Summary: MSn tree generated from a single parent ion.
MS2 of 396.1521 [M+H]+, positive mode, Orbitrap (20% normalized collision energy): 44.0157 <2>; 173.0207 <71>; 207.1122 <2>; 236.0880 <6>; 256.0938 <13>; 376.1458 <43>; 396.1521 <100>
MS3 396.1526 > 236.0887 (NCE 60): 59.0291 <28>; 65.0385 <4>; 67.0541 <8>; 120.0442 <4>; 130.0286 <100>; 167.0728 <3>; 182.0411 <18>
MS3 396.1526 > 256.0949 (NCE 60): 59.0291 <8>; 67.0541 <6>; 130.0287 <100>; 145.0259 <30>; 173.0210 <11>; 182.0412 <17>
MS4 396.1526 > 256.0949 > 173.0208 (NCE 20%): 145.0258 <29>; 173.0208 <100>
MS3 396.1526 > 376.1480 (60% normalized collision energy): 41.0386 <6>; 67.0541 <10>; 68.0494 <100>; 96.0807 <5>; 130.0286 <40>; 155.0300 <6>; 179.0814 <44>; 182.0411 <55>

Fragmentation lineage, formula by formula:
C19H21F3N3O3+ -(C6H8N2O2)-> C13H13F3NO+ -(C5H9N)-> C8H4F3O+
C19H21F3N3O3+ -(FH)-> C19H20F2N3O3+
{"formula": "C19H20F3N3O3", "smiles": "O=C(c1ccccc1C(F)(F)F)N1CCC(N2CC(=O)N(C3CC3)C2=O)CC1"}
